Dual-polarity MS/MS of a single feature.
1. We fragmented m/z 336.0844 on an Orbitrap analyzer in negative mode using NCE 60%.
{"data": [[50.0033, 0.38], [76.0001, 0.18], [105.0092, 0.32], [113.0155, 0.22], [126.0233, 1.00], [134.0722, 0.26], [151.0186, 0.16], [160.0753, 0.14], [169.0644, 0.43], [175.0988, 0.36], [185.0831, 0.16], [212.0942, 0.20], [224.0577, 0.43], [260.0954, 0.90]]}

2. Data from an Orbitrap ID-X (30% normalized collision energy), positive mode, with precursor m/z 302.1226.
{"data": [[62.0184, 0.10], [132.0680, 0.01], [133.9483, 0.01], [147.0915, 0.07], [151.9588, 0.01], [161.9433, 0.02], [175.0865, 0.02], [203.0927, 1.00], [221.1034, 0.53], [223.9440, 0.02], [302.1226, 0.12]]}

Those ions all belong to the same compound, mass 301.1150 from 336.0844 as [M+Cl]-; 301.1153 from 302.1226 as [M+H]+.
1. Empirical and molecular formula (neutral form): C12H14F3N5O
2. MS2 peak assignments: from the [M+Cl]- precursor, 260.0954 C12H11FN5O-; 212.0942 C11H10N5-; 175.0988 C9H11N4-; 105.0092 C5HN2O-; 50.0033 C3N-
3. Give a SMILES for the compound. c1(C)c(-c2cc(C(=O)NCC(F)(F)F)[nH]n2)c(C)nn1C
